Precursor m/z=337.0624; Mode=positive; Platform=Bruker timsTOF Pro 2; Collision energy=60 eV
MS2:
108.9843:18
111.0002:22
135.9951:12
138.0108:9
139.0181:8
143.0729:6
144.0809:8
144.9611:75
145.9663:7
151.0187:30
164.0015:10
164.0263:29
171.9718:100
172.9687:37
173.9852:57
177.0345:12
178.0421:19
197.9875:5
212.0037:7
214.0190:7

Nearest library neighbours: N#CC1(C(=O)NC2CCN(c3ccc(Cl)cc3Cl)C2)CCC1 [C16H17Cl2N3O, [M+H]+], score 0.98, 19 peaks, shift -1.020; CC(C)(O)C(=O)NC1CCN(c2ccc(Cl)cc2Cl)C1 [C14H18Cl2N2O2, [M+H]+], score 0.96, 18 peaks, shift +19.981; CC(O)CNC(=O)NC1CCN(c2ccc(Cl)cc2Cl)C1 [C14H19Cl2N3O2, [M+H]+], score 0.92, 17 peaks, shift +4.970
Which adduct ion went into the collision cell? [M+H]+
Neutral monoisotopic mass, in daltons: 336.0545
Predicted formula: C15H14Cl2N4O
Canonical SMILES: O=C(NC1CCN(c2ccc(Cl)cc2Cl)C1)c1ccnnc1
